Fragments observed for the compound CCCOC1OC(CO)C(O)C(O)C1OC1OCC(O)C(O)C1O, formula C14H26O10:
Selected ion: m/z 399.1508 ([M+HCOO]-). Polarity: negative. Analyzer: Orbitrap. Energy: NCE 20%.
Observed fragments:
BIG PEAKS:
221.1022 [C9H17O6-] 353.1424 [C14H25O10-]
SMALL PEAKS:
161.0453 [C6H9O5-]
